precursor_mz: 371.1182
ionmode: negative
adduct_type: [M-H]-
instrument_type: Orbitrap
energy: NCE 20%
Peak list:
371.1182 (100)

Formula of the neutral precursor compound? C18H20N4O3S
